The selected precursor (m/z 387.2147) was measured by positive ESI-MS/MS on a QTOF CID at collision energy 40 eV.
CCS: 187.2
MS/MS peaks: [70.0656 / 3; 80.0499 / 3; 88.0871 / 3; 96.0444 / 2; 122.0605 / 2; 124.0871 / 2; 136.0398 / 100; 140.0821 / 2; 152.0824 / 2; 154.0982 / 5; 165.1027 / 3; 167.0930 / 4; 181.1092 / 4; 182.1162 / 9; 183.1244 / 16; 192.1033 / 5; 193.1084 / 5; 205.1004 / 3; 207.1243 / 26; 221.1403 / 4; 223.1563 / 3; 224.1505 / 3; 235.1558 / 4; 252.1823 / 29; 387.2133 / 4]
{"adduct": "[M+H]+", "fragments": "252.1823 C12H22N5O+; 207.1243 C10H15N4O+; 193.1084 C9H13N4O+; 183.1244 C8H15N4O+; 136.0398 C7H6NO2+", "diagnostic_ions": "70.0656 = pyrrolinium (proline/pyrrolidine immonium)", "formula": "C19H26N6O3", "rdbe": "10", "groups": "amide; phenol; tertiary amine; aniline nitrogen; pyridine; pyrrolidine; pyrimidine", "smiles": "Cc1ccnc(O)c1C(=O)N1CCC(N(C)Cc2cc(=O)[nH]c(N(C)C)n2)C1"}
